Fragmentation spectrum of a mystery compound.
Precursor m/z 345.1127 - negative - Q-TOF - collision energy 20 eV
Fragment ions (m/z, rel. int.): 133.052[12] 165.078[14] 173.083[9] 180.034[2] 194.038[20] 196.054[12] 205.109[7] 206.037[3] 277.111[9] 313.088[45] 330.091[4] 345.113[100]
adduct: [M-H]-
formula: C17H19ClN4O2
smiles: COC1CC(c2ncn[nH]2)N(CC2=Cc3cc(Cl)ccc3OC2)C1
